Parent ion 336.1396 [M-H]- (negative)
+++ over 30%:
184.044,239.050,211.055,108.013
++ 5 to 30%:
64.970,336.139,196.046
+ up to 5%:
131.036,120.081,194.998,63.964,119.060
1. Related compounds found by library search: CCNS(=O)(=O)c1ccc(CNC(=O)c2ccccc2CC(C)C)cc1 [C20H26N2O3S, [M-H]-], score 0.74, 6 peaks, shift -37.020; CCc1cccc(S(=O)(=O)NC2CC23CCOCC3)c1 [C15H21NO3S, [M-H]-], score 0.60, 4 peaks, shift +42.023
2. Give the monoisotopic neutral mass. 337.1460
3. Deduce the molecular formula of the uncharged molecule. C16H23N3O3S
4. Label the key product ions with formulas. 239.050 C10H11N2O3S-; 211.055 C9H11N2O2S-; 184.044 C8H10NO2S-; 108.013 C2H6NO2S-; 64.970 HO2S-
5. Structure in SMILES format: CCNS(=O)(=O)c1cccc(CNC(=O)N2CC3CCC3C2)c1
6. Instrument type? Bruker timsTOF Pro 2
7. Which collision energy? 40 eV
8. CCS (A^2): 182.7
